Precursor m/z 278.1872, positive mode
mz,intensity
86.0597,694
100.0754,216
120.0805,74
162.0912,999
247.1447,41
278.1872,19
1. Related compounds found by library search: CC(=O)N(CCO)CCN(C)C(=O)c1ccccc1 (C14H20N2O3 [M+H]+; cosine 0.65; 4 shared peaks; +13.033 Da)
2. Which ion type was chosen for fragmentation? [M+H]+
3. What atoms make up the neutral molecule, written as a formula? C15H23N3O2
4. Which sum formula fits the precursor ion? C15H24N3O2+
5. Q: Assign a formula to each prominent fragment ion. 162.0912 C10H12NO+, 100.0754 C5H10NO+, 86.0597 C4H8NO+
6. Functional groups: amide; secondary amine; benzene ring
7. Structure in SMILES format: C(CCC(=O)NC(C)c1cccc(NC(C)=O)c1)NC
8. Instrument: Orbitrap ID-X
9. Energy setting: NCE 30
